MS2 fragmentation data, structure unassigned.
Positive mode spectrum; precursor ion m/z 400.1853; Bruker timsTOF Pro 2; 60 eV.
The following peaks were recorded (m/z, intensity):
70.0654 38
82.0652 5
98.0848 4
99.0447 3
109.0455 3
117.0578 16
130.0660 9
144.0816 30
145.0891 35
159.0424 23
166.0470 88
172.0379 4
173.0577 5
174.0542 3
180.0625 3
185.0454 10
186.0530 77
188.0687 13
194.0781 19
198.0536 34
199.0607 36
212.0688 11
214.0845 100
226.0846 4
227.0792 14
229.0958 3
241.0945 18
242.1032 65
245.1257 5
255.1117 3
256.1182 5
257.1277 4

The [M+H]+ assignment implies a neutral mass of 400.1853 - 1.0073 = 399.1780 Da.
At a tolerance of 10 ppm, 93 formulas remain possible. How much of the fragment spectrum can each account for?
C19H24F3N3O3 +2.6 ppm, 100%
C17H21N9O3 +3.2 ppm, 100%
C21H25N3O5 -3.5 ppm, 100%
C17H21F4N7 -3.6 ppm, 100%
Coverage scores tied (C19H24F3N3O3, C17H21N9O3); formula set to C19H24F3N3O3 (+2.6 ppm, RDBE 8).
What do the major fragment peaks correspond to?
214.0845 C11H11F3N+, loss of C8H14N2O3
199.0607 C10H8F3N+, loss of C9H17N2O3
198.0536 C10H7F3N+, loss of C9H18N2O3
186.0530 C9H7F3N+, loss of C10H18N2O3
70.0654 C4H8N+, loss of C15H17F3N2O3
Pretty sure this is 1-({[2-(4-methylpiperazin-1-yl)-5-(trifluoromethyl)phenyl]methyl}carbamoyl)cyclobutane-1-carboxylic acid, C19H24F3N3O3, SMILES CN1CCN(c2ccc(C(F)(F)F)cc2CNC(=O)C2(C(=O)O)CCC2)CC1.
